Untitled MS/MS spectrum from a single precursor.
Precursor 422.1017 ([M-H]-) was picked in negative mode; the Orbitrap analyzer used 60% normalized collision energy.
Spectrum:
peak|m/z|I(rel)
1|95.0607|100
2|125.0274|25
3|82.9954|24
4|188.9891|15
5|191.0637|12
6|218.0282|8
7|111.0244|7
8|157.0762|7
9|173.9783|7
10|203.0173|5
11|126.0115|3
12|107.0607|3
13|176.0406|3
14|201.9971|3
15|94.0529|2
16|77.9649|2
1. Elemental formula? C19H22FN3O3S2
2. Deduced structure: CCOc1ccc(S(=O)(=O)NCC(c2ccsc2)n2nc(C)cc2C)cc1F
